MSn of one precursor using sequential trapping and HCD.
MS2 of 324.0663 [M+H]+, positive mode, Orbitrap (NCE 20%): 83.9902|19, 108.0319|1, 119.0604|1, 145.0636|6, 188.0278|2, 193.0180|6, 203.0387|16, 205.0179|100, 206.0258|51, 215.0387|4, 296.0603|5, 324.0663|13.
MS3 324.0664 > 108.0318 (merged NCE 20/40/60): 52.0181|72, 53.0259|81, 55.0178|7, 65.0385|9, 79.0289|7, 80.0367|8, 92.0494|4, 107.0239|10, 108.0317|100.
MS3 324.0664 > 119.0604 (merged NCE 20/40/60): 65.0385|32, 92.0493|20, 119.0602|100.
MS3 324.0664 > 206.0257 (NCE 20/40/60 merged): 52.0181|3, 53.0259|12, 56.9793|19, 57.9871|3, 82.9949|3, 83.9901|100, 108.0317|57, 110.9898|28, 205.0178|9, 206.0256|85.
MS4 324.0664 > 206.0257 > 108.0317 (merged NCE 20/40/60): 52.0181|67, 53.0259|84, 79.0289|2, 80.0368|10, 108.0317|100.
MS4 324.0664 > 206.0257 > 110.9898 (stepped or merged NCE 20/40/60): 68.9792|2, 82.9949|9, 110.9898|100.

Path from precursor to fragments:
C14H10N7OS+ -(C6H4N3)-> C8H6N4OS+
formula: C14H9N7OS
smiles: c1coc(-c2nn3c(Cn4nnc5ccccc54)nnc3s2)c1
